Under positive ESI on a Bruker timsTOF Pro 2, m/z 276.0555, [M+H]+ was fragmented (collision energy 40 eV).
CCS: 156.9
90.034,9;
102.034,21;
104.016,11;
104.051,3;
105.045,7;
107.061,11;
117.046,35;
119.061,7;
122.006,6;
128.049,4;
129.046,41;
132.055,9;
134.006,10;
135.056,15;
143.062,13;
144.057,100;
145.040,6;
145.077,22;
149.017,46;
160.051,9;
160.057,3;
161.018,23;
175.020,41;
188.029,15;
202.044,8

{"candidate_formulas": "C11H9N5O2S (+1.9 ppm), C9H11FN3O4P (+4.0 ppm), C13H7F2N3O2 (-8.8 ppm); 35 CHNOPSFCl formulas within 10 ppm", "formula": "C11H9N5O2S", "precursor_ion": "C11H10N5O2S+", "groups": "carboxylic acid, thioether, benzene ring, pyrimidine", "smiles": "O=C(O)CCSc1nc2ccccc2c2nnnn12"}
